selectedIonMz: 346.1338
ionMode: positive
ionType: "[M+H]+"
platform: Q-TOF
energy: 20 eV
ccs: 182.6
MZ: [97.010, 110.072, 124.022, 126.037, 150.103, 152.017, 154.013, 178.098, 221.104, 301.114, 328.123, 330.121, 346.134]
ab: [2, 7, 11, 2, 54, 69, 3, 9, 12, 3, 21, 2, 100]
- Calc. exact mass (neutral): 345.1259
- Any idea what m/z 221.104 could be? C10H13N4O2+
- Which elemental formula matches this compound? C16H19N5O2S
- Notes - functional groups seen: amide; lactam; pyrazole; thiazole
- 2D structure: C1CC1c1ncsc1C(=O)NC1CCCN(c2ccn(C)n2)C1=O
- Identified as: 4-cyclopropyl-N-[1-(1-methyl-1H-pyrazol-3-yl)-2-oxopiperidin-3-yl]-1,3-thiazole-5-carboxamide
